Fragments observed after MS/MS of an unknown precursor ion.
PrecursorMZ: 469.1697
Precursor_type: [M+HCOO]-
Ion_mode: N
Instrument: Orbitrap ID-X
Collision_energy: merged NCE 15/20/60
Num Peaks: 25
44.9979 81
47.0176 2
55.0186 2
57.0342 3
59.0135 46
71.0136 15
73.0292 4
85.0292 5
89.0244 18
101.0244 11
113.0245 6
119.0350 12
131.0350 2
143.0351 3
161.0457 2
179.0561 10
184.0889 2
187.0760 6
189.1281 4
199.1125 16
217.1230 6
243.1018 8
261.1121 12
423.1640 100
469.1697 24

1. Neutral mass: 424.1733
2. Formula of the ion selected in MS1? C22H29O11-
3. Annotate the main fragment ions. 423.1640 C21H27O9-; 261.1121 C15H17O4-; 199.1125 C14H15O-; 119.0350 C4H7O4-; 89.0244 C3H5O3-; 71.0136 C3H3O2-; 59.0135 C2H3O2-; 44.9979 CHO2-
4. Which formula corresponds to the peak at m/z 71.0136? C3H3O2-
5. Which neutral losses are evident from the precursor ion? CH2O2 (formic acid from the adduct) to 423.1640
6. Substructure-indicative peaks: 59.0135 = acetate or sugar cross-ring ion
7. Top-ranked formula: C21H28O9
8. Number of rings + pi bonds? 8
9. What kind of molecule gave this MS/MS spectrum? Carbohydrates and carbohydrate conjugates
10. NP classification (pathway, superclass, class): Terpenoids > Sesquiterpenoids
11. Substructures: lactone, ketone, alcohol, glycoside
12. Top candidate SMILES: CC1=C2C(=O)C=C(COC3OC(CO)C(O)C(O)C3O)C2C2OC(=O)C(C)C2CC1
13. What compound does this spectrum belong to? Crepidiaside B
14. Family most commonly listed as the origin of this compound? Asteraceae
